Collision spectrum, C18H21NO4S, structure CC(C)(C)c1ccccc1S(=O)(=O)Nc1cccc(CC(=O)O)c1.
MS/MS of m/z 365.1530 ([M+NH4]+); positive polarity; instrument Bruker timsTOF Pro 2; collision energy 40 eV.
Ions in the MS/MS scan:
strong (>30%): 106.0654 [C7H8N+] 151.0632 [C8H9NO2+]
medium (5-30%): 91.0543 [C7H7+]
weak (<5%): 182.0969 246.0586 [C13H12NO2S+]
Ion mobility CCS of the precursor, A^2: 186.8
